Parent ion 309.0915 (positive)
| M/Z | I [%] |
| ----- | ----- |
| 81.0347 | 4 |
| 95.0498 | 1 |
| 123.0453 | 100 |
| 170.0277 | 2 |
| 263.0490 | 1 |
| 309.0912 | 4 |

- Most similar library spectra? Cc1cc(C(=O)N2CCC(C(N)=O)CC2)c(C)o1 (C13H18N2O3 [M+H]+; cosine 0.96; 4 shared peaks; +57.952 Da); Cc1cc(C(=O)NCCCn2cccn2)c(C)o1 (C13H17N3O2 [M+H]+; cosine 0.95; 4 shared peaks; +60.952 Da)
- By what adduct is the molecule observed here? [M+H]+
- Formula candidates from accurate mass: C14H16N2O4S (+3.7 ppm), C9H17ClN6O2S (+6.5 ppm), C15H17FN2S2 (+8.1 ppm); 66 CHNOPSFCl formulas within 10 ppm
- Suggest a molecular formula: C14H16N2O4S
- In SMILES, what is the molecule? CCOC(=O)c1csc(CNC(=O)c2cc(C)oc2C)n1
- Instrument: Bruker timsTOF Pro 2
- CE: 20/40/60 eV combined
